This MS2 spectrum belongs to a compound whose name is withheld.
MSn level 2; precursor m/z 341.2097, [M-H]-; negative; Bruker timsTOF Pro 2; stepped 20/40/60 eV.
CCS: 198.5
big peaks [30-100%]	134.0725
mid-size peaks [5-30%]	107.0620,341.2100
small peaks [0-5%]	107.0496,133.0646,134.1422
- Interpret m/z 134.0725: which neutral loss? C11H17N3O
- MolecularFormula: C18H26N6O
- Calculate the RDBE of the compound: 9
- Substructures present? urea; pyrazole; pyrimidine
- Annotation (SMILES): Cc1nn(C(C)(C)C)cc1C(C)NC(=O)Nc1cnc(C2CC2)nc1
